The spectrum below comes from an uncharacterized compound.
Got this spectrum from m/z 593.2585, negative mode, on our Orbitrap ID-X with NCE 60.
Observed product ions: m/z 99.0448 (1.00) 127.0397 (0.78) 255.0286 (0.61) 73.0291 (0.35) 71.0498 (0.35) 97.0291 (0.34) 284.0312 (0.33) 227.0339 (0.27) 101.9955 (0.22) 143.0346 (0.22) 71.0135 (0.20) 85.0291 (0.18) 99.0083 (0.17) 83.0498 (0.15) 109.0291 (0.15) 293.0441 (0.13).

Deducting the [M+HCOO]- adduct from the precursor gives 593.2585 - 44.9982 = 548.2603 Da.
174 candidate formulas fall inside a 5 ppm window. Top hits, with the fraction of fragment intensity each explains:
C17H42FN10O3PS2 -0.3 ppm, 100%
C31H34F2N4O3 +0.7 ppm, 100%
C26H32N10O4 -0.9 ppm, 100%
C26H37F5N4OS -1.0 ppm, 100%
C29H40O10 -3.4 ppm, 98%
Coverage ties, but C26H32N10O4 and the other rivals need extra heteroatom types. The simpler C29H40O10 is right (-3.4 ppm; RDBE 10).
Explained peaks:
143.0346 C6H7O4-, loss of C24H34O8
127.0397 C6H7O3-, loss of C24H34O9
101.9955 C3H2O4-, loss of C27H39O8
99.0448 C5H7O2-, loss of C25H34O10
97.0291 C5H5O2-, loss of C25H36O10
73.0291 C3H5O2-, loss of C27H36O10
71.0498 C4H7O-, loss of C26H34O11
Compound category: Steroid lactones
Structure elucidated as CC1CC(O)C2(O)OC3CC4(C=O)C(CCC5C4CCC4(C)C(O)(C6=CC(=O)OC6)CCC54O)CC3OC2O1; its formula is C29H40O10.
